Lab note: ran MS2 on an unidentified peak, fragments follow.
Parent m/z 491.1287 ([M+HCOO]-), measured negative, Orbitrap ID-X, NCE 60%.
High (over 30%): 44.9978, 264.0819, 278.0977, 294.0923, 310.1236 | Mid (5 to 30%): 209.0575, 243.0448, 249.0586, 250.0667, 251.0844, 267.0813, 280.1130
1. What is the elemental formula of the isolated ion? C23H24FN2O7S-
2. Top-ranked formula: C22H23FN2O5S
3. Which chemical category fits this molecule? 2-arylbenzofuran flavonoids
4. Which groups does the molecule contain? amide; alcohol; aniline nitrogen; sulfonamide; benzene ring; furan; aryl fluoride
5. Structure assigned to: Nesbuvir
6. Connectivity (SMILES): CNC(=O)c1c(-c2ccc(F)cc2)oc2cc(N(CCO)S(C)(=O)=O)c(C3CC3)cc12
